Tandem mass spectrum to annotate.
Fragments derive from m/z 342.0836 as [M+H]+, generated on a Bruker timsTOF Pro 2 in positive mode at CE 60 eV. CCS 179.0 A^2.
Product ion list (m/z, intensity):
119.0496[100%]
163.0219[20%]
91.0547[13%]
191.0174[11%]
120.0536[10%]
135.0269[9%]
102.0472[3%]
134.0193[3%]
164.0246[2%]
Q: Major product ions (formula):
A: 191.0174 C10H7O2S+, 163.0219 C9H7OS+, 135.0269 C8H7S+
Q: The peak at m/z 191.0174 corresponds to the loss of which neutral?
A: C5H13NO2S
Q: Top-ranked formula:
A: C15H19NO4S2
Q: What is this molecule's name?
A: N-(2-methanesulfonyl-2-methylpropyl)-5-(5-methylfuran-2-yl)thiophene-2-carboxamide
Q: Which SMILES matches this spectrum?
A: Cc1ccc(-c2ccc(C(=O)NCC(C)(C)S(C)(=O)=O)s2)o1
